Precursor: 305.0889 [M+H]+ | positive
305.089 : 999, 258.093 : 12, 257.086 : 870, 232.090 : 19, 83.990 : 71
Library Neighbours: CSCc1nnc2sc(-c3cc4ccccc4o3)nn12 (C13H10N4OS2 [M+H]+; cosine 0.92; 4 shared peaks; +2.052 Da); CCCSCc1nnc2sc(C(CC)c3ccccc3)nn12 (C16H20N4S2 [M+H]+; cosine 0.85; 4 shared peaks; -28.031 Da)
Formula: C14H16N4S2
Fragments: 257.086 C13H13N4S+
Rdbe: 9
Smiles: n1c(CCCc2ccccc2)sc2nnc(CSC)n12
Instrument: Orbitrap ID-X
Collision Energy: NCE 20
